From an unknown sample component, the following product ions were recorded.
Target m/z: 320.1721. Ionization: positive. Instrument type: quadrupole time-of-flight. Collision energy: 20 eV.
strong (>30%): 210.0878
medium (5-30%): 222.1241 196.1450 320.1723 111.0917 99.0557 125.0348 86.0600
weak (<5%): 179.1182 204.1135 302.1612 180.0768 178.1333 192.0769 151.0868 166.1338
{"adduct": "[M+H]+", "neutral_mass": "319.1644", "precursor_ion": "C15H22N5O3+", "fragments": "222.1241 C11H16N3O2+; 210.0878 C9H12N3O3+; 196.1450 C10H18N3O+", "formula": "C15H21N5O3", "rdbe": "8", "groups": "urea, pyrazole", "smiles": "Cc1cc(NC(=O)NC2CCOC2c2c(C)nn(C)c2C)no1"}
